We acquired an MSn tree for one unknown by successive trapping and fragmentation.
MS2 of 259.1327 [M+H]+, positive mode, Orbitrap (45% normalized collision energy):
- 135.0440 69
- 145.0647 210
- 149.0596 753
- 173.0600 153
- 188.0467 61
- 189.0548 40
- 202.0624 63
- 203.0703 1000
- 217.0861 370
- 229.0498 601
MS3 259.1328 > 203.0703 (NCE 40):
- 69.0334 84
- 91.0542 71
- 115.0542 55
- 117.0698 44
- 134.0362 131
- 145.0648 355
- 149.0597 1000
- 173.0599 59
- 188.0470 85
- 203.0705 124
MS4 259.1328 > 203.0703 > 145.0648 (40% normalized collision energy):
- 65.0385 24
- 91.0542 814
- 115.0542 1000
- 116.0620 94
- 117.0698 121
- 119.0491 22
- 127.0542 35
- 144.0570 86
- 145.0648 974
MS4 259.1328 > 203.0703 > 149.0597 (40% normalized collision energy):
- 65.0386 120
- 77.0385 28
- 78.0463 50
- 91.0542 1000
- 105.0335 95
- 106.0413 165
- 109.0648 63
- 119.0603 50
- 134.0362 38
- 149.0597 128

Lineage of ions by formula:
C16H19O3+ -(C4H8)-> C12H11O3+ -(C2H2O2)-> C10H9O+
C16H19O3+ -(C4H8)-> C12H11O3+ -(C3H2O)-> C9H9O2+
Formula	C16H18O3
Class	Organoheterocyclic compounds > Benzopyrans > 1-benzopyrans
Smiles	C=CC(C)(C)c1c(OC)oc2cccc(C)c2c1=O
